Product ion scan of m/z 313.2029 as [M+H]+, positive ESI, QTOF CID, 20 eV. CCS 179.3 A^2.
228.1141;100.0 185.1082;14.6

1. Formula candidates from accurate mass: C15H25FN4O2 (-1.7 ppm), C18H24N4O (+2.0 ppm), C13H24F4N4 (+6.1 ppm); 20 CHNOPSFCl formulas within 10 ppm
2. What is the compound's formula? C18H24N4O
3. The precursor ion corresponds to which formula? C18H25N4O+
4. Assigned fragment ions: 228.1141 C13H14N3O+, 185.1082 C12H13N2+
5. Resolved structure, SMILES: N(C)(C(=O)NC(Cc1nccn1C)c1ccccc1)C1CCC1
6. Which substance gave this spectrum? 3-cyclobutyl-3-methyl-1-[2-(1-methyl-1H-imidazol-2-yl)-1-phenylethyl]urea
